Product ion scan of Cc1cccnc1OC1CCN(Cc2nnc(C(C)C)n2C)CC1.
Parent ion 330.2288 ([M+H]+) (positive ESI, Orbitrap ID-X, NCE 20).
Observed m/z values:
high, 30-100% at m/z 96.0806 [C6H10N+],221.1761 [C12H21N4+].
mid, 5-30% at m/z 205.1336 [C12H17N2O+].
low, 0-5% at m/z 138.1026 [C7H12N3+],330.2285 [C18H28N5O+].
